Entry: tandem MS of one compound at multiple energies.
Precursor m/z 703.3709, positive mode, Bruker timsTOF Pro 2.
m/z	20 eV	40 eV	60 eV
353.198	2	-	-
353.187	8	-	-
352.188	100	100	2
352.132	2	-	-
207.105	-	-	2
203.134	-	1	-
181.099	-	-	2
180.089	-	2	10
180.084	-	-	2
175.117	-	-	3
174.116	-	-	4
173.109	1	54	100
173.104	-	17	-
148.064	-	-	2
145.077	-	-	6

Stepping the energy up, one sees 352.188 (C18H22N7O+) lose its lead to 173.109 (C11H13N2+).
- Which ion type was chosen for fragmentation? [2M+H]+
- Which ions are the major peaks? 352.188 C18H22N7O+, 173.109 C11H13N2+
- Molecular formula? C18H21N7O
- Structure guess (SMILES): CCn1c(C(C)Nc2cc(COC)nc3ncnn23)nc2ccccc21
